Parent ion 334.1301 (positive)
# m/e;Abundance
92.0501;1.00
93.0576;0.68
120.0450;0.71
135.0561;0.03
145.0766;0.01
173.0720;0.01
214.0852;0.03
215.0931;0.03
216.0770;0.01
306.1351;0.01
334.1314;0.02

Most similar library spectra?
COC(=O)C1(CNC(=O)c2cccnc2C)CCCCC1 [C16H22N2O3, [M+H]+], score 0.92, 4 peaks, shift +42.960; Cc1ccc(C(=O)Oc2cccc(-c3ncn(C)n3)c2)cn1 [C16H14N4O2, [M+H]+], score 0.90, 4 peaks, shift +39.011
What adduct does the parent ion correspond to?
[M+H]+
Neutral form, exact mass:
333.1226
Molecular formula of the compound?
C18H15N5O2
Fragmentation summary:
215.0931 C11H11N4O+; 93.0576 C6H7N+; 92.0501 C6H6N+
Sum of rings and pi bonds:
14
Substructures:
benzene ring, pyridine, imidazole
Annotated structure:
Cc1cnccc1-c1nc(-c2cccc(-n3c(C)c[nH]c3=O)c2)no1
Instrument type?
Bruker timsTOF Pro 2
Collision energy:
40 eV
Collision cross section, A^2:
191.0
